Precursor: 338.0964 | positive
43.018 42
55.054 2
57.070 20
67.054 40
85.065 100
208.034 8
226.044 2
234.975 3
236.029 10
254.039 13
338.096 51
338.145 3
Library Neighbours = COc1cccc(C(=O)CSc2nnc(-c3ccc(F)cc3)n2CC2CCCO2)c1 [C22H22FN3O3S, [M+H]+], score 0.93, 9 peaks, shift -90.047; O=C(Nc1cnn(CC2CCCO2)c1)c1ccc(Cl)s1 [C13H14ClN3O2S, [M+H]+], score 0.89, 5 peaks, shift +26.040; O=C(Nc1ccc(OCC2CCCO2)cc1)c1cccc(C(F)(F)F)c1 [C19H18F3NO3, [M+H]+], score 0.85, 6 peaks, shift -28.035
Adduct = [M+H]+
Neutral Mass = 337.0896
Formula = C15H16FN3O3S
Fragments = 254.039 C10H9FN3O2S+; 85.065 C5H9O+; 67.054 C5H7+; 57.070 C4H9+; 43.018 C2H3O+
Diagnostic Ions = 57.070 = butyl cation
Smiles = O=C(O)CSc1nnc(-c2ccc(F)cc2)n1CC1CCCO1
Instrument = Orbitrap ID-X
Collision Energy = 30% (normalized)
